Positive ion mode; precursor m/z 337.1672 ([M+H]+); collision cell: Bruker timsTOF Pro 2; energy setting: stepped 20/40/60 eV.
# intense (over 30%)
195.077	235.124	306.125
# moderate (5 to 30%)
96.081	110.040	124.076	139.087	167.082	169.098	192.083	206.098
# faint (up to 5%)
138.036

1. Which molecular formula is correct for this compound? C16H21FN4O3
2. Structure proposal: CNC(=O)NC(=O)CN1CCC(C(=O)Nc2ccc(F)cc2)CC1
3. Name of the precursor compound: N-(4-fluorophenyl)-1-{2-[(methylcarbamoyl)amino]-2-oxoethyl}piperidine-4-carboxamide
